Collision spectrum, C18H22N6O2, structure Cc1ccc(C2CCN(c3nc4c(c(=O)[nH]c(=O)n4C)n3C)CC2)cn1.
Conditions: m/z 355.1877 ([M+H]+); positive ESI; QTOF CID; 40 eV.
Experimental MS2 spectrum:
83.061:0.29 | 111.056:0.24 | 120.082:0.22 C8H10N+ | 134.097:1.00 C9H12N+ | 202.135:0.81 | 206.069:0.15 C8H8N5O2+ | 284.187:0.35 | 355.189:0.42 C18H23N6O2+
CCS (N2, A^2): 195.2
